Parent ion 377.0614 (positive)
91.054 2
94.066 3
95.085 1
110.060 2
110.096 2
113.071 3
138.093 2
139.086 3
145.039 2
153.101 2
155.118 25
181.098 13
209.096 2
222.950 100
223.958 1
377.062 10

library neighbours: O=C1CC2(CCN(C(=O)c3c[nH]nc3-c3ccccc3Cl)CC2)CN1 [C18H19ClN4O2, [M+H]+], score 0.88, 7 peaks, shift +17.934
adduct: [M+H]+
neutral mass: 376.0535
formula: C16H17BrN4O2
precursor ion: C16H18BrN4O2+
fragments: 222.950 C8H4BrN2O+, 181.098 C9H13N2O2+, 155.118 C8H15N2O+
groups: amide; lactam; pyridine; piperidine; aryl bromide
smiles: O=C1CC2(CCN(C(=O)c3c[nH]c4ncc(Br)cc34)CC2)CN1
instrument: Bruker timsTOF Pro 2
collision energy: 40 eV
ccs: 184.8
